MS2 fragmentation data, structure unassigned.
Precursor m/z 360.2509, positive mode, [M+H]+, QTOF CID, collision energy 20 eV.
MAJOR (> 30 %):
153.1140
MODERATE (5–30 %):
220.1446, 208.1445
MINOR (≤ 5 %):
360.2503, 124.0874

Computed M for [M+H]+: 360.2509 - 1.0073 = 359.2436
Mass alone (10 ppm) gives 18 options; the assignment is C18H29N7O, error +0.7 ppm, RDBE 8.
So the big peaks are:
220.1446 C12H18N3O+, loss of C6H12N4
208.1445 C11H18N3O+, loss of C7H12N4
153.1140 C7H13N4+, loss of C11H17N3O
124.0874 C6H10N3+, loss of C12H20N4O
Fragments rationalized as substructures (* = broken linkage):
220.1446 *CC1CCC(=O)N(CC)C1c1cnn(C)c1
208.1445 *C1CCC(=O)N(CC)C1c1cnn(C)c1
153.1140 *CNCc1c(C)nnn1CC
124.0874 *Cc1c(C)nnn1CC
It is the C18H29N7O compound drawn as CCN1C(=O)CCC(CNCc2c(C)nnn2CC)C1c1cnn(C)c1.
